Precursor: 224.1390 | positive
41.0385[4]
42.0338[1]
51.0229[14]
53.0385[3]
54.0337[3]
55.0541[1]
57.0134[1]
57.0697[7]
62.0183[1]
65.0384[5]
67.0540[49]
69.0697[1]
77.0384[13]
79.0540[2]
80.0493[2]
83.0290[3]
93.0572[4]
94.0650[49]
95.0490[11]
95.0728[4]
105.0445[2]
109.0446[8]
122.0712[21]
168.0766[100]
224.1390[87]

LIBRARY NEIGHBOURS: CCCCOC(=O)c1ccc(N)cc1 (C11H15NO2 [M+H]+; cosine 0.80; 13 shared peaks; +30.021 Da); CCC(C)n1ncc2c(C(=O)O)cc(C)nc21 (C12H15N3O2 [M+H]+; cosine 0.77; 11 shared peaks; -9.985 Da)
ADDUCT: [M+H]+
FORMULA: C11H17N3O2
GROUPS: carboxylic acid
SMILES: CC(C)Cn1nnc2c1CC(C(=O)O)CC2
INSTRUMENT: Orbitrap ID-X, MSn scans merged into one pseudo-MS2
COLLISION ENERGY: merged NCE 20/30/40/60
